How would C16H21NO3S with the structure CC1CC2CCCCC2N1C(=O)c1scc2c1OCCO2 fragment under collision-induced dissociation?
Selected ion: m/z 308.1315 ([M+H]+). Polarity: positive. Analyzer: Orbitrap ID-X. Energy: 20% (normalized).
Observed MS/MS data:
m/z: 168.9956; 186.0221; 212.0378; 308.1318
Int.: 25; 3; 2; 100
annotation: C7H5O3S+; C7H8NO3S+; C9H10NO3S+; C16H22NO3S+
